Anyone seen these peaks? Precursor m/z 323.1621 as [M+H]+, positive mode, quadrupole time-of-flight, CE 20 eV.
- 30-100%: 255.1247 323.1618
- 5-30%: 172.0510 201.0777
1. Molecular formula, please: C17H18N6O
2. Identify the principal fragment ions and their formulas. 255.1247 C14H15N4O+, 201.0777 C10H9N4O+, 172.0510 C9H6N3O+
3. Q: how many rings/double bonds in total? 12
4. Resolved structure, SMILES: O=C(c1cnn(-c2ccccc2)n1)N1CCCC(n2cccn2)C1
